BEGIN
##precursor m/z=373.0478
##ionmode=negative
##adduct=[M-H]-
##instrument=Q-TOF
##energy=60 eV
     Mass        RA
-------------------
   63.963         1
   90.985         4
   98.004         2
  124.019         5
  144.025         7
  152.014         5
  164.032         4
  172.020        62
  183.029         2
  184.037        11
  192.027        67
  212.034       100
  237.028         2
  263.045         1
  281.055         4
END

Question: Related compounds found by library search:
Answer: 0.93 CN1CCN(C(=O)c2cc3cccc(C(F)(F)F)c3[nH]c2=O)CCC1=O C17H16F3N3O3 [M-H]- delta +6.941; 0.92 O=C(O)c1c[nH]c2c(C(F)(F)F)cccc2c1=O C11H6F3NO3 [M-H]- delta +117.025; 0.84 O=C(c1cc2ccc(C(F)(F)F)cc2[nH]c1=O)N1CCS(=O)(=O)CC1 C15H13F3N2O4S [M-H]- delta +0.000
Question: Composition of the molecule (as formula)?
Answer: C15H13F3N2O4S
Question: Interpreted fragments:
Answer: 212.034 C10H5F3NO-, 192.027 C10H4F2NO-, 184.037 C9H5F3N-, 172.020 C10H3FNO-, 164.032 C9H4F2N-, 152.014 C10H2NO-, 124.019 C9H2N-, 90.985 C2H3O2S-
Question: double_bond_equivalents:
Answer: 9
Question: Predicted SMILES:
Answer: C(F)(F)(F)c1cccc2cc(C(=O)N3CCS(=O)(=O)CC3)c(=O)[nH]c12
